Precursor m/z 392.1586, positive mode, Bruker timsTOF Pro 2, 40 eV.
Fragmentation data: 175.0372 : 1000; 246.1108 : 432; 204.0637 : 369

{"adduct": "[M+H]+", "neutral_mass": "391.1508", "formula": "C20H20F3N3O2", "groups": "phenol; tertiary amine; benzene ring; trifluoromethyl", "smiles": "CC(C)N(Cc1cc(O)cc(C(F)(F)F)c1)Cc1nnc(-c2ccccc2)o1", "name": "3-({[(5-phenyl-1,3,4-oxadiazol-2-yl)methyl](propan-2-yl)amino}methyl)-5-(trifluoromethyl)phenol"}
